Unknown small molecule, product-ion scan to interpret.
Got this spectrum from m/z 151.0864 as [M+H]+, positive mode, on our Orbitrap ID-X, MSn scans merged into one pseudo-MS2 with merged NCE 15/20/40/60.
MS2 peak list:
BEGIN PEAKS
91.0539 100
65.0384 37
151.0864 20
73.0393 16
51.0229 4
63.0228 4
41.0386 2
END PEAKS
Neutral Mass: 150.0793
Precursor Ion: C8H11N2O+
Fragments: 91.0539 C7H7+; 73.0393 C2H5N2O+
Neutral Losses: C6H6 (benzene) to 73.0393
Diagnostic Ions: 91.0539 = benzyl/tropylium
Formula: C8H10N2O
Rdbe: 5
Class: Benzenoids > Benzene and substituted derivatives
Groups: urea; benzene ring
Smiles: NC(=O)NCc1ccccc1
Name: Benzylurea
